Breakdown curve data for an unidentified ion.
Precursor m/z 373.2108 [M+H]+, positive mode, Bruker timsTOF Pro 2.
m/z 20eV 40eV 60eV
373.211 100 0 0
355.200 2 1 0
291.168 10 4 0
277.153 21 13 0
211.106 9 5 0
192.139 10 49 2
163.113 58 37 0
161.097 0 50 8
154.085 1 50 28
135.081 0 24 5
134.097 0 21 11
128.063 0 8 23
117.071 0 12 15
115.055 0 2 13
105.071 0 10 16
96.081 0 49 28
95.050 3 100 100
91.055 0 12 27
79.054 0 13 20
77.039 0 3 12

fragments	277.153 C13H20F3N2O+; 154.085 C6H11F3N+; 96.081 C6H10N+; 79.054 C6H7+; 77.039 C6H5+
formula	C19H27F3N2O2
smiles	O=C(CN1CCCCCC1c1ccc(C)o1)N1CCCC(C(F)(F)F)C1
